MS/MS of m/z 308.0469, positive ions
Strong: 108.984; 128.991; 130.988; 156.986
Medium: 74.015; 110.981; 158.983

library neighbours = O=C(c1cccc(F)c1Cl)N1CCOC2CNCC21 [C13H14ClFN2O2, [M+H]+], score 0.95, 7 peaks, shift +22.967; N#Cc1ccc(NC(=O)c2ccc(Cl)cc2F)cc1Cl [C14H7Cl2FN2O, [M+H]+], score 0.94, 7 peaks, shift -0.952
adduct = [M+H-NH3]+
formula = C13H13ClF4N2O
smiles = NC1CCC(C(F)(F)F)N(C(=O)c2ccc(Cl)cc2F)C1
instrument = Bruker timsTOF Pro 2
collision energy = 60 eV
ccs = 153.9
